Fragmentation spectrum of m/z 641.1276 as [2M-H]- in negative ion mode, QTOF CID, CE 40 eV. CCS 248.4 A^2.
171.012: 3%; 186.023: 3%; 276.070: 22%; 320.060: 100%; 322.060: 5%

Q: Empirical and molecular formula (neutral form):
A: C15H15NO5S
Q: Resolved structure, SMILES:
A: COc1cccc(S(=O)(=O)NCc2ccc(C(=O)O)cc2)c1
